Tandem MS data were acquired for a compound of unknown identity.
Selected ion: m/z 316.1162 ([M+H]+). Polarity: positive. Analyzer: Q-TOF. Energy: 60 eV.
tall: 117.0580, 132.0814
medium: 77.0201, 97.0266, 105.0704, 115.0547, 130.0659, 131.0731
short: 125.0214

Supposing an [M+H]+ ion, M works out to 316.1162 - 1.0073 = 315.1089 Da.
Of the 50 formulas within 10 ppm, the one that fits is C15H16F3NO3 (+2.2 ppm, RDBE 7).
Reading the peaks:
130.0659 C6H9FNO+, loss of C9H8F2O2
117.0580 C5H8FNO+, loss of C10H9F2O2
115.0547 C9H7+, loss of C6H10F3NO3
97.0266 C3H4F3+, loss of C12H13NO3
77.0201 C3H3F2+, loss of C12H14FNO3
Taken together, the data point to COC(=O)C1CCN(C(=O)CCC(F)(F)F)c2ccccc21 (C15H16F3NO3).
